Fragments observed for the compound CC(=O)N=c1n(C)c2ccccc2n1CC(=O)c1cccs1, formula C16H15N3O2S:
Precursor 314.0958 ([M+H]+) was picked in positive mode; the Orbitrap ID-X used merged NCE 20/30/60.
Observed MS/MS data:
[97.011,0.09]
[110.990,0.03]
[133.076,0.03]
[146.071,0.07]
[147.079,0.15]
[160.087,0.45]
[161.095,0.14]
[188.082,0.02]
[230.093,0.02]
[239.051,0.05]
[254.075,0.18]
[272.085,1.00]
[314.096,0.65]
